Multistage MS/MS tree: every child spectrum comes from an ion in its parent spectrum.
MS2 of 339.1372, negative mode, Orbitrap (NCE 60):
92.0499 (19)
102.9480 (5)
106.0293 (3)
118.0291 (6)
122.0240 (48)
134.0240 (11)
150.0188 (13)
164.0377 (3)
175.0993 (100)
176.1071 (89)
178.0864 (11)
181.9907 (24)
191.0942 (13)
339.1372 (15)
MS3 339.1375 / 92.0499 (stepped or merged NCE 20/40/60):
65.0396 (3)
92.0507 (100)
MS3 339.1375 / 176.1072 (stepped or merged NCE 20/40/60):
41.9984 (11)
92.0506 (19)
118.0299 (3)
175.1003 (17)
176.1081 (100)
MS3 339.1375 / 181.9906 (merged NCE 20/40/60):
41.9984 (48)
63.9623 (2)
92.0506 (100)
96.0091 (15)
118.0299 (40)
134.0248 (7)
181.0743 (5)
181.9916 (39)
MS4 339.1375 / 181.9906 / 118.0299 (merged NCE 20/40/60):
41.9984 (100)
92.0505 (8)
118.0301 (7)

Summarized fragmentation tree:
C16H23N2O4S-, minus C10H17NO4S gives C6H6N-
C16H23N2O4S-, minus C5H9NO3S gives C11H14NO-
C16H23N2O4S-, minus C9H19NO gives C7H4NO3S-, minus O2S gives C7H4NO-
PRECURSOR_TYPE:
[M-H]-
Formula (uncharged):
C16H24N2O4S
Deduced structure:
CC(C)(C)C(=O)Nc1ccc(S(=O)(=O)NCC2CCCO2)cc1
